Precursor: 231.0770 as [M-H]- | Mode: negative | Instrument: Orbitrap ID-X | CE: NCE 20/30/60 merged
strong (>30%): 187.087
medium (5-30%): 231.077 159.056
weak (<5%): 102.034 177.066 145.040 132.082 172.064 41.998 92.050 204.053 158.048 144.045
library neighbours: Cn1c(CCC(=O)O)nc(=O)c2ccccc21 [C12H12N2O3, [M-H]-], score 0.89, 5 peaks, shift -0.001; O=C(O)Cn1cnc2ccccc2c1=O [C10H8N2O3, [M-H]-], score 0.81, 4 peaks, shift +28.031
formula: C12H12N2O3
groups: carboxylic acid; benzene ring; pyrimidine
smiles: Cn1c(CCC(=O)O)nc2ccccc2c1=O
